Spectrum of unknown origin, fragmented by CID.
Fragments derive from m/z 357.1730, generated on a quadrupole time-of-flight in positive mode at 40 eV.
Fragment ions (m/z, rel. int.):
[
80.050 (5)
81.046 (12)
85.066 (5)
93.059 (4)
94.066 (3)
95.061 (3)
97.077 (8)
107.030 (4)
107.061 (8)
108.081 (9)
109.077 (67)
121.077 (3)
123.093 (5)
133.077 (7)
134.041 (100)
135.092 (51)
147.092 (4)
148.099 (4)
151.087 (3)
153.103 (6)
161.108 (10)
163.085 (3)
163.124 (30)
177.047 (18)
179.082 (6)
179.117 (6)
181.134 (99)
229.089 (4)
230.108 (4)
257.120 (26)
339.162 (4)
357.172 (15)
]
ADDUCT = [M+H]+
FORMULA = C19H21FN4O2
SMILES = CCn1cc(C2OCCCC2C(=O)NCc2ccc(C#N)c(F)c2)cn1
